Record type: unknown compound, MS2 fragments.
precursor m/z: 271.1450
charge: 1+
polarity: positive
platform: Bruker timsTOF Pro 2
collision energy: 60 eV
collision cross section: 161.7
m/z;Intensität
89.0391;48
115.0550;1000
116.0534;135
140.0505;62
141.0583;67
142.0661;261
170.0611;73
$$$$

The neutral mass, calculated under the [M+H]+ assumption, is 271.1450 - 1.0073 = 270.1377 Da.
Mass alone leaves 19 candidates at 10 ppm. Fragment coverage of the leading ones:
C9H18N8S +0.8 ppm, 72%
C7H20FN6O2P +2.9 ppm, 85%
C16H18N2O2 +3.3 ppm, 92%
C9H15FN8O +9.0 ppm, 92%
C13H22N2O2S -9.2 ppm, 11%
Tied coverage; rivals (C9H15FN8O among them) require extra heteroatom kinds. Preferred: C16H18N2O2, +3.3 ppm, RDBE 9.
Proposed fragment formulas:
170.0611 C11H8NO+, loss of C5H11NO
142.0661 C10H8N+, loss of C6H11NO2
141.0583 C10H7N+, loss of C6H12NO2
140.0505 C10H6N+, loss of C6H13NO2
Interpreted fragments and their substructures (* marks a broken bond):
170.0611 *C(=O)c1cccc2ccc(C)nc12
142.0661 *c1cccc2ccc(C)nc12
141.0583 *c1cccc2ccc(C)nc12
140.0505 *c1cccc2ccc(C)nc12
So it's Cc1ccc2cccc(C(=O)N3CCCC3CO)c2n1, which fits C16H18N2O2.
